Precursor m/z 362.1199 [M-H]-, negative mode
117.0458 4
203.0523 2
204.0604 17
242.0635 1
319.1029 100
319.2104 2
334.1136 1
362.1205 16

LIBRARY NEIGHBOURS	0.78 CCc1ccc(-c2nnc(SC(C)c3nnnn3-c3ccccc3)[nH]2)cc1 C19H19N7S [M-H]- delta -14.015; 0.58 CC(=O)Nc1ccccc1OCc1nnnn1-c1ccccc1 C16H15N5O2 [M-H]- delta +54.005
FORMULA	C18H17N7S
FRAGMENTS	204.0604 C10H10N3S-
SMILES	C(Sc1n[nH]c(-c2ccc(CC)cc2)n1)c1nnnn1-c1ccccc1
INSTRUMENT	Bruker timsTOF Pro 2
COLLISION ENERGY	20 eV
CCS	184.8
